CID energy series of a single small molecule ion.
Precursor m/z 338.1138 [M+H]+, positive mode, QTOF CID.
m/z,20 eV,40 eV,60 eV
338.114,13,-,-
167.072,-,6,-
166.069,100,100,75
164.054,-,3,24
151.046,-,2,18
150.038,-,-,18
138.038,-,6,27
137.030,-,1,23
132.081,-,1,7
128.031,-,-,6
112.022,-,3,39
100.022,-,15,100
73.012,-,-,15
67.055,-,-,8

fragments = 151.046 C8H9NS+
formula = C16H17F2N3OS
smiles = Cc1csc(C2(NC(=O)c3ccc(C(F)F)nc3)CCCC2)n1
